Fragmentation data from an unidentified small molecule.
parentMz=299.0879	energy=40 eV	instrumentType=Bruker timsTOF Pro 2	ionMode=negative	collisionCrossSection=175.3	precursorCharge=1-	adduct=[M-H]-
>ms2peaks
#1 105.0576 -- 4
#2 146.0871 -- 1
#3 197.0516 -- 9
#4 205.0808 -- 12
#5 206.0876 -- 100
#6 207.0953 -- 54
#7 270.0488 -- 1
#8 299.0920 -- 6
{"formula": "C13H20N2O2S2", "smiles": "c1ccc(NS(=O)(=O)CC)cc1CN1CCSCC1"}
